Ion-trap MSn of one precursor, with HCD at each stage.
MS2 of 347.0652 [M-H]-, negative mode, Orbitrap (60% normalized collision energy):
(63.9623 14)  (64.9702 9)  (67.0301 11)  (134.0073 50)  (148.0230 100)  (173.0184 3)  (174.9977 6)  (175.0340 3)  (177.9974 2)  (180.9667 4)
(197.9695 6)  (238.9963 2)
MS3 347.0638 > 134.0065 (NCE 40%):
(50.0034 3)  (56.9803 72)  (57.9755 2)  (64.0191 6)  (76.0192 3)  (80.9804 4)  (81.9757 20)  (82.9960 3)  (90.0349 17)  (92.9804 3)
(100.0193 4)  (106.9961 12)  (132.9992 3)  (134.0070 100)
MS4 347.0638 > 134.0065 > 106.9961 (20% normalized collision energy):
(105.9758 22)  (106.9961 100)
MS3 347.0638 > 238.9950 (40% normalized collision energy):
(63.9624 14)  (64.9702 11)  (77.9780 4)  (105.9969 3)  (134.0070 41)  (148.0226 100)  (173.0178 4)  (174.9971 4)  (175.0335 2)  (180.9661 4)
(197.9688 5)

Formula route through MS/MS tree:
C15H15N4O2S2- -(C8H11N3O2S)-> C7H4NS- -(CHN)-> C6H3S-
C15H15N4O2S2- -(C6H8N2)-> C9H7N2O2S2-
formula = C15H16N4O2S2
smiles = O=S(=O)(NC1CC(Cn2cccn2)C1)c1cnc2ccsc2c1
